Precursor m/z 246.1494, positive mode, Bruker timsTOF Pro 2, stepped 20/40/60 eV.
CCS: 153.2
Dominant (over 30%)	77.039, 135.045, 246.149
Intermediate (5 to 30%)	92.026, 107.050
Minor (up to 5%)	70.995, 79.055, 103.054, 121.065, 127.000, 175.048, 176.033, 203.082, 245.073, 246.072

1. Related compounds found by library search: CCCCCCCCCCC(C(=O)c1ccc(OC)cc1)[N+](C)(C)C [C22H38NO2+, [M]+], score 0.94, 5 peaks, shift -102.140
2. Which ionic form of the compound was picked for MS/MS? [M+H-H2O]+
3. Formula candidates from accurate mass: C8H21N7OS (-0.5 ppm), C15H21NO3 (+2.1 ppm), C10H22ClN5O (+5.3 ppm), C9H22N5O2P (+6.0 ppm), C8H18FN7O2 (+7.9 ppm); 8 CHNOPSFCl formulas within 10 ppm
4. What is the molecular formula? C15H21NO3
5. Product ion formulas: 135.045 C8H7O2+, 107.050 C7H7O+, 92.026 C6H4O+, 77.039 C6H5+
6. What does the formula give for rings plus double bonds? 6
7. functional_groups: amide, alcohol, methoxy, benzene ring, piperidine
8. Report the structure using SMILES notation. COc1ccc(C(=O)N2CCCCC2C(C)O)cc1
